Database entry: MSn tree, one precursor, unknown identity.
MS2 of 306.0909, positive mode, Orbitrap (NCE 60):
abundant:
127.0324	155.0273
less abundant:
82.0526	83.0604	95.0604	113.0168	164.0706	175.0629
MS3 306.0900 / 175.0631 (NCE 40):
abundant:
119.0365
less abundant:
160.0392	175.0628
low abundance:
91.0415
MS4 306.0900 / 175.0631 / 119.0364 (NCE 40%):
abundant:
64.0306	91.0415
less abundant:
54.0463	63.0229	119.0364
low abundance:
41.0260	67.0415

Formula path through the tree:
C14H16N3O3S+, minus C4H7N2OS gives C10H9NO2+, minus C3H4O gives C7H5NO+
{"adduct": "[M+H]+", "formula": "C14H15N3O3S", "smiles": "c12cc(NC(=O)CSc3nccn3C)ccc1OCCO2", "name": "N-(2,3-dihydro-1,4-benzodioxin-6-yl)-2-[(1-methyl-1H-imidazol-2-yl)sulfanyl]acetamide"}
